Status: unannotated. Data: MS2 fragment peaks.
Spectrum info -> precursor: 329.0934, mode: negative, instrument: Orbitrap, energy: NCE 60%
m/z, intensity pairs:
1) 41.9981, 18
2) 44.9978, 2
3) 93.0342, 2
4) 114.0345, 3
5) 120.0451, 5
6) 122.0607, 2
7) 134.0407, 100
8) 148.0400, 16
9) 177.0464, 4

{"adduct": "[M+HCOO]-", "formula": "C16H13FN2O2", "smiles": "O=C(NCc1cccc(O)c1)c1cc2cc(F)ccc2[nH]1"}
